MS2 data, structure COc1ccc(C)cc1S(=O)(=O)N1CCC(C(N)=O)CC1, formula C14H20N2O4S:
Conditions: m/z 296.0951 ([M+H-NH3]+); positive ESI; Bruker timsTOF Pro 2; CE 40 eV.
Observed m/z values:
77.039 17 = C6H5+ / 82.066 8 = C5H8N+ / 84.081 7 = C5H10N+ / 91.055 100 = C7H7+ / 93.068 2 / 93.072 6 / 98.060 4 = C5H8NO+ / 109.066 3 = C7H9O+ / 126.052 4 / 137.057 2 / 185.025 3 = C8H9O3S+
Collision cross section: 159.9
